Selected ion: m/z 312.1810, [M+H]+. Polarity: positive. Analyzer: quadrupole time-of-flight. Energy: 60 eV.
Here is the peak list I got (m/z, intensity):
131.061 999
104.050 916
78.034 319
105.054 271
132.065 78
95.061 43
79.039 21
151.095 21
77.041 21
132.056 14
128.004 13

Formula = C17H21N5O
Smiles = CCn1ccnc1C1OCCC1NCc1cnn2ccccc12
